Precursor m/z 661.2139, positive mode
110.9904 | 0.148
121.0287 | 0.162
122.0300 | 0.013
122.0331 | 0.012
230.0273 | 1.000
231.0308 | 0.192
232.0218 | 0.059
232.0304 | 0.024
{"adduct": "[2M+H]+", "formula": "C17H18N2O3S", "groups": "amide; benzene ring; thiophene", "smiles": "O=C(Nc1ccc(C(=O)NC2CCOCC2)cc1)c1ccsc1", "instrument": "Bruker timsTOF Pro 2", "collision_energy": "60 eV", "ccs": "266.5"}
